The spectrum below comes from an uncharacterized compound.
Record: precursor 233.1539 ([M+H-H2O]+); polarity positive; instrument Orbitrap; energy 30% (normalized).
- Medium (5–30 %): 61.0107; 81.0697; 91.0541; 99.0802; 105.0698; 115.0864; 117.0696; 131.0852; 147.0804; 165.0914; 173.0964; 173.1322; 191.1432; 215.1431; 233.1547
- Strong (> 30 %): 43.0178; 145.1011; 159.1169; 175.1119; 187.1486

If [M+H-H2O]+ is correct, the neutral compound is 233.1539 + 17.0033 = 250.1572 Da.
5 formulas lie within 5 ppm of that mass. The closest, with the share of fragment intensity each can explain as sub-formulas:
C15H22O3 +1.2 ppm, 93%
C8H22N6OS -1.6 ppm, 8%
C12H23FO4 -3.4 ppm, 31%
C10H23ClN4O +4.6 ppm, 27%
With C15H22O3, the peak at m/z 173.1322 becomes C13H17+; with C12H23FO4 it stays unassigned.
Fragment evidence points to C15H22O3; deviation +1.2 ppm, 5 rings plus double bonds.
How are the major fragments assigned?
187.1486 C14H19+, loss of CH2O2
175.1119 C12H15O+, loss of C3H6O
159.1169 C12H15+, loss of C3H6O2 (methyl acetate or propionic acid)
145.1011 C11H13+, loss of C4H8O2
43.0178 C2H3O+, loss of C13H18O
What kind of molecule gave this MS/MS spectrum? Sesquiterpenoids
Organism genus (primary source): Curcuma
Record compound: Aerugidiol [C15H22O3] CC1=CC(=O)C(=C(C)C)CC2C(C)(O)CCC12O
